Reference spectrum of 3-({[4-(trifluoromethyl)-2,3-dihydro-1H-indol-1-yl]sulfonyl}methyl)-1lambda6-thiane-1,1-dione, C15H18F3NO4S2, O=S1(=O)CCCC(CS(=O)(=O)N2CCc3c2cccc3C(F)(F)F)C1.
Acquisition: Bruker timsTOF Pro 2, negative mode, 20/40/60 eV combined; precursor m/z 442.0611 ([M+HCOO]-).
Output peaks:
145.0320: 5.5%; 184.0374: 7.3% (C9H5F3N-); 186.0539: 18.6% (C9H7F3N-); 208.9951: 15.5% (C6H9O4S2-); 211.0106: 20.3% (C6H11O4S2-); 255.0003: 9.4%; 396.0568: 100.0% (C15H17F3NO4S2-); 442.0619: 4.9%
